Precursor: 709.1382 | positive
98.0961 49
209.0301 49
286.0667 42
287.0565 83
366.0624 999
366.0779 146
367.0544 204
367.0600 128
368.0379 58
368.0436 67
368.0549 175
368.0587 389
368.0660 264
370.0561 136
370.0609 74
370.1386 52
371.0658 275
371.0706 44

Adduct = [2M+Na]+
Formula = C16H19Cl2NO3
Smiles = COC(=O)C1(NC(=O)Cc2ccc(Cl)c(Cl)c2)CCCCC1
Instrument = Bruker timsTOF Pro 2
Collision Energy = 60 eV
Ccs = 256.9
